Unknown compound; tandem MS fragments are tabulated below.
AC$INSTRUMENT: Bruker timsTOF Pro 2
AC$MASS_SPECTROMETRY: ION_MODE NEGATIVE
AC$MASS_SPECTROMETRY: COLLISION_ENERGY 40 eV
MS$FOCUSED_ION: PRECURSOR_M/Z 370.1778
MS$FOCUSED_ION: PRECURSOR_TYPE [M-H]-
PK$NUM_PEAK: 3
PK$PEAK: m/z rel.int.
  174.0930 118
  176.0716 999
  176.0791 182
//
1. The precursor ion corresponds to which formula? C20H24N3O4-
2. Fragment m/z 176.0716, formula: C10H10NO2-
3. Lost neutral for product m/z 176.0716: C10H14N2O2
4. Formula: C20H25N3O4
5. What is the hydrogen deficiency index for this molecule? 10
6. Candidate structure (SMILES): CC(C)(C)c1noc(CCCC(=O)N2Cc3ccccc3CC2C(=O)O)n1
